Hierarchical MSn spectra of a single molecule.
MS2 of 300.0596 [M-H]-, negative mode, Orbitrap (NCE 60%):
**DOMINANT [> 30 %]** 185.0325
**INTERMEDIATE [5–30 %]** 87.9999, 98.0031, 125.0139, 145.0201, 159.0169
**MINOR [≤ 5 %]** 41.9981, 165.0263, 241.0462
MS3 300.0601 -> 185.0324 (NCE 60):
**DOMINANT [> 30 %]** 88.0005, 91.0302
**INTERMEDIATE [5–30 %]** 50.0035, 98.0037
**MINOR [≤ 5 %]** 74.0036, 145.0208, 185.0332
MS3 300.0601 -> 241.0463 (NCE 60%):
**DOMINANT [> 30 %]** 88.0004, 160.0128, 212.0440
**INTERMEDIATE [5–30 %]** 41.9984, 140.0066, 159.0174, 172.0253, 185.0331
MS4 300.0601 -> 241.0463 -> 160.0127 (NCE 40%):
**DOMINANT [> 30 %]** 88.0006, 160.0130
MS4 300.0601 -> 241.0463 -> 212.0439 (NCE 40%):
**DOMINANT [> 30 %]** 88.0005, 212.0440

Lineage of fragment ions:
C12H9F3N3O3- -(C4H5NO3)-> C8H4F3N2-
C12H9F3N3O3- -(C2H3O2)-> C10H6F3N3O- -(CHO)-> C9H5F3N3-
Formula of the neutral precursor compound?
C12H10F3N3O3
Can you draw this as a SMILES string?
CC(NC(=O)c1ccn2cc(C(F)(F)F)nc2c1)C(=O)O
